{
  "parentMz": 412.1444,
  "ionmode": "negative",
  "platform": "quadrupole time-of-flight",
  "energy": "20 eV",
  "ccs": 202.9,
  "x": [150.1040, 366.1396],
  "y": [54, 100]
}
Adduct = [M+HCOO]-
Neutral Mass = 367.1467
Formula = C19H21N5OS
Precursor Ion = C20H22N5O3S-
Smiles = n1c(CNC(=O)N2CCCCC2c2cc[nH]n2)csc1-c1ccccc1
